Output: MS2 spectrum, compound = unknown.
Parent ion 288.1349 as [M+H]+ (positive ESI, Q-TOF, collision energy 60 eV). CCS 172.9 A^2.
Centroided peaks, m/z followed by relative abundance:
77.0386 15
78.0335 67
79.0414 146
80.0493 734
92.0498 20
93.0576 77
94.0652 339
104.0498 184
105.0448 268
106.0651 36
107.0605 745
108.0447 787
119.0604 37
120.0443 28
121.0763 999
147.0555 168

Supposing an [M+H]+ ion, M works out to 288.1349 - 1.0073 = 287.1276 Da.
28 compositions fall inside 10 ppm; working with C15H17N3O3 (+2.2 ppm; RDBE 9).
Candidate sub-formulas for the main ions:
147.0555 C8H7N2O+, loss of C7H11NO2
121.0763 C7H9N2+, loss of C8H9NO3
108.0447 C6H6NO+, loss of C9H12N2O2
107.0605 C6H7N2+, loss of C9H11NO3
105.0448 C6H5N2+, loss of C9H13NO3
104.0498 C7H6N+, loss of C8H12N2O3
94.0652 C6H8N+, loss of C9H10N2O3
80.0493 C5H6N+, loss of C10H12N2O3
79.0414 C5H5N+, loss of C10H13N2O3
These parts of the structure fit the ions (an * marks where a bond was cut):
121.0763 *CC(N*)c1ccncc1
108.0447 *C(=O)c1cccn1C
107.0605 *NC(*)c1ccncc1
105.0448 *NC(*)c1ccncc1
Our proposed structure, COC(=O)CC(NC(=O)c1cccn1C)c1ccncc1, matches the formula C15H17N3O3.
